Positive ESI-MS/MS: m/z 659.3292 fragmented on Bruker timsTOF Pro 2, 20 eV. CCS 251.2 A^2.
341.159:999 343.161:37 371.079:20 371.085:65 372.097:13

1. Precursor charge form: [2M+Na]+
2. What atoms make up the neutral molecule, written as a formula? C16H22N4O3
